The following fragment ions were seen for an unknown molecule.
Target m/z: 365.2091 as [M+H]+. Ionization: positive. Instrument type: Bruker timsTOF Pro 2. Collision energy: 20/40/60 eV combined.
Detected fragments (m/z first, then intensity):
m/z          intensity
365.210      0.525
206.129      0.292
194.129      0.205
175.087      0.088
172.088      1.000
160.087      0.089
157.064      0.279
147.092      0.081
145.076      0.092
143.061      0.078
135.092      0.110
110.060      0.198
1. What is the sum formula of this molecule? C20H24N6O
2. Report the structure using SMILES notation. n1(C)ncc(C2C(CNc3ncnc4c(C)cccc34)CC(=O)N2C)c1C
